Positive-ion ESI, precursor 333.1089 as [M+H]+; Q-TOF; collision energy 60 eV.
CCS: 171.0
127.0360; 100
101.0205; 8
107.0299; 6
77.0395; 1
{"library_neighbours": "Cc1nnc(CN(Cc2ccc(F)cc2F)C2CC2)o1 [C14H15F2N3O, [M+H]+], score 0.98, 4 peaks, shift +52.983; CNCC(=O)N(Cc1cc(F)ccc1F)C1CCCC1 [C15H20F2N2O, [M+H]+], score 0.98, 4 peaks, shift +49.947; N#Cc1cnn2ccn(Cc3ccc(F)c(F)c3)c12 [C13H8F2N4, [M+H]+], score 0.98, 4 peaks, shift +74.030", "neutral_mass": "332.1006", "formula": "C14H18F2N2O3S", "rdbe": "6", "smiles": "CCS(=O)(=O)NC1CCCN(Cc2ccc(F)cc2F)C1=O"}
